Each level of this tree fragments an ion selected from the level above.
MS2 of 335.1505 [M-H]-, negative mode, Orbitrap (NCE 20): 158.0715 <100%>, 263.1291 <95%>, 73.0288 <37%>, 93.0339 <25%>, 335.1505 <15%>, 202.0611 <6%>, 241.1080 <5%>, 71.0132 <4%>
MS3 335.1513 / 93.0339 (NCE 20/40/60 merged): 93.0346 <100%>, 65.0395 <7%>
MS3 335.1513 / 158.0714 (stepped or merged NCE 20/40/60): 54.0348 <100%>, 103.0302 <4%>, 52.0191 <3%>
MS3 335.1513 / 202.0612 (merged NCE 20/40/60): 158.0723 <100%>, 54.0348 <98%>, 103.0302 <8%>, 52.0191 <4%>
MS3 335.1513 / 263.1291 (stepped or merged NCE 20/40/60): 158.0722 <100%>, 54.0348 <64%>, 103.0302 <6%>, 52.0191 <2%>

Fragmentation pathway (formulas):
C19H19N4O2-, minus C13H14N4O gives C6H5O-
C19H19N4O2-, minus C10H11NO2 gives C9H8N3-
C19H19N4O2-, minus C3H4O2 gives C16H15N4-
FORMULA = C19H20N4O2
SMILES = CC(Oc1ccccc1)C(=O)NCc1cc(-c2ccncc2)nn1C
